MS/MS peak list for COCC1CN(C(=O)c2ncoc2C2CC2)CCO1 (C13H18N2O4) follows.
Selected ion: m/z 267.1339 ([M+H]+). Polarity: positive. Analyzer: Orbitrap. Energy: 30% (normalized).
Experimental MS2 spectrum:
154.0499|1000
179.0819|375 [C9H11N2O2+]
108.0442|371 [C6H6NO+]
136.0392|209 [C7H6NO2+]
180.0660|108 [C9H10NO3+]
71.0489|79 [C4H7O+]
80.0493|75 [C5H6N+]
82.0649|52 [C5H8N+]
145.0761|51 [C9H9N2+]
113.0595|51 [C6H9O2+]
53.0384|46 [C4H5+]
